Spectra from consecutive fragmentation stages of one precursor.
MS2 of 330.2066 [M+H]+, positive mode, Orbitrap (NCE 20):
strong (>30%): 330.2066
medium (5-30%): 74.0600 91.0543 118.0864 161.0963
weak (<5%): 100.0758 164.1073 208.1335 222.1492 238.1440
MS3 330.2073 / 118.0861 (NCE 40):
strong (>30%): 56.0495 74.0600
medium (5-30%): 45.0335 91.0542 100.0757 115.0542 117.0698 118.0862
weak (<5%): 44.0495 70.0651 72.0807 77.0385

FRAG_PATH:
C20H28NO3+, minus C15H16O gives C5H12NO2+
- MolecularFormula: C20H27NO3
- Give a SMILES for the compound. Cc1ccc(OCC(O)CN(CCO)Cc2ccccc2)c(C)c1
